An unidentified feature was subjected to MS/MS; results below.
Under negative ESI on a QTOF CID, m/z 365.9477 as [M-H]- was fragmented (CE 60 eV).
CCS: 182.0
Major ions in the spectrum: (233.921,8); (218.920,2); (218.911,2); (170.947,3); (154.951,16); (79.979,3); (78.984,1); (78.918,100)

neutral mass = 366.9548
precursor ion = C11H13BrNO4S2-
fragments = 154.951 C6H4Br-; 78.918 Br-
diagnostic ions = 78.918 = bromide
formula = C11H14BrNO4S2
rdbe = 5
groups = carboxylic acid; sulfonamide; thioether; benzene ring; aryl bromide
smiles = CSCCC(NS(=O)(=O)c1ccc(Br)cc1)C(=O)O
